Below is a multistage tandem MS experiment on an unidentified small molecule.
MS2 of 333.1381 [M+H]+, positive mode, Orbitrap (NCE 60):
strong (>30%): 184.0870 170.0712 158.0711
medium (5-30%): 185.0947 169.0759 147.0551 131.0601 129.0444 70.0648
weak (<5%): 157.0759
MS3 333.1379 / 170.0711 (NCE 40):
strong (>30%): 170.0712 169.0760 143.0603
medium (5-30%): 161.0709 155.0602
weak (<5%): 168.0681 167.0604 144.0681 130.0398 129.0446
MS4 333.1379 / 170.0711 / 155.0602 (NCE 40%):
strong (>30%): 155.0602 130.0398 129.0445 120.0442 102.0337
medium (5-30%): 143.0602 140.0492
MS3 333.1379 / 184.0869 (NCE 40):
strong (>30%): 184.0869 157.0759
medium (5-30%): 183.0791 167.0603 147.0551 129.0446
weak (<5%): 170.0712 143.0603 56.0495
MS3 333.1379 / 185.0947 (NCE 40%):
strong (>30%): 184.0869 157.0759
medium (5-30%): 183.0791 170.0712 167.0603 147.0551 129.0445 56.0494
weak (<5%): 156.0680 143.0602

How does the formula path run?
C16H21N4O2S+, minus C6H13NO2S gives C10H8N3+, minus HN gives C10H7N2+
C16H21N4O2S+, minus C5H11NO2S gives C11H10N3+
C16H21N4O2S+, minus C5H10NO2S gives C11H11N3+
Formula: C16H20N4O2S
Smiles: CN(CC1CN(c2cnc3ccccc3n2)C1)S(=O)(=O)C1CC1
